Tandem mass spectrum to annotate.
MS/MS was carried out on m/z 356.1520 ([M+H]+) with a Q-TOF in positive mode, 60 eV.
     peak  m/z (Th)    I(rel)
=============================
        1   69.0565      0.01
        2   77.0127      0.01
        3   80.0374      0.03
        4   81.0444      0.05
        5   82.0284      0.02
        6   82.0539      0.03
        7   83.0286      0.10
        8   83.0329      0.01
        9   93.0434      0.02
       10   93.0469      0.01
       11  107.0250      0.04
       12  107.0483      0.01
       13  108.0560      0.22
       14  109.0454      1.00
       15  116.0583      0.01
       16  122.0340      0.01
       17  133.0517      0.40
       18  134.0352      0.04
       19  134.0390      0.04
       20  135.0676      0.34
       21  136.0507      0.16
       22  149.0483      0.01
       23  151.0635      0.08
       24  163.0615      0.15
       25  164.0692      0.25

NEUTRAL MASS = 355.1445
DIAGNOSTIC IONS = 109.0454 = fluorobenzyl
FORMULA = C18H18FN5O2
SMILES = Cn1ncc2c(=O)n(CC(=O)N(Cc3ccccc3F)C3CC3)cnc21
